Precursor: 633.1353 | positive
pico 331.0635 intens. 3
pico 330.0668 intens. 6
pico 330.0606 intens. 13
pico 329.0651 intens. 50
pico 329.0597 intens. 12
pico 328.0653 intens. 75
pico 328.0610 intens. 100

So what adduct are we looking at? [2M+Na]+. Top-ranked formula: C15H15NO4S. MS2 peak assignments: 328.0610 C15H15NNaO4S+. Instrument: Bruker timsTOF Pro 2. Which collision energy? 40 eV. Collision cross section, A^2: 232.5.
